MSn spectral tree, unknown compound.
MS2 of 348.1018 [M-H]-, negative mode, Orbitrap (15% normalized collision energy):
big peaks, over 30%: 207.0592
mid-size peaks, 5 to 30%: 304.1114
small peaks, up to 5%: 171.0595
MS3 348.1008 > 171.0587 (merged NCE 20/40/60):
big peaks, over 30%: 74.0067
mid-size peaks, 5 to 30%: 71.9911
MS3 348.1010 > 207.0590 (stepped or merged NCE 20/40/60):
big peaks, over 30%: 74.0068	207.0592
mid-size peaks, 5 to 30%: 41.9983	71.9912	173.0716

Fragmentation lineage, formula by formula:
C16H18N3O4S- -(C9H7NO3)-> C7H11N2OS-
C16H18N3O4S- -(C6H7NO3)-> C10H11N2OS-
Give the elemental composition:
C16H19N3O4S
State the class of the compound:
Lactams / Beta lactams
Chemical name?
Ampicillin
What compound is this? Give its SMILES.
CC1(C)SC2C(NC(=O)C(N)c3ccccc3)C(=O)N2C1C(=O)O
